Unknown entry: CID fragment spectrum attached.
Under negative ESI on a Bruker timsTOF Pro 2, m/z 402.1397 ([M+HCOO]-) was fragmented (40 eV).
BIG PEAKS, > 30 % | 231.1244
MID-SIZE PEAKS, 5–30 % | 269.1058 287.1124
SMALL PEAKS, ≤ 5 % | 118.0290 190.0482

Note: [M+HCOO]- assumed; M = 402.1397 - 44.9982 = 357.1415 Da.
63 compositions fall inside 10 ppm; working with C15H18F3N5O2 (+0.7 ppm; RDBE 8).
Main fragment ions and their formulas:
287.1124 C12H14F3N4O-, loss of C4H5NO3
231.1244 C12H15N4O-, loss of C4H4F3NO3
118.0290 C7H4NO-, loss of C9H15F3N4O3
Observed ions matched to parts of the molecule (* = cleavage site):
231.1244 *CN(C*)C(=O)C1CCN(c2cnccn2)CC1
Output: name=1-[1-(pyrazin-2-yl)piperidine-4-carbonyl]-3-(2,2,2-trifluoroethyl)imidazolidin-4-one; formula=C15H18F3N5O2; smiles=FC(F)(F)CN1CN(C(=O)C2CCN(c3cnccn3)CC2)CC1=O
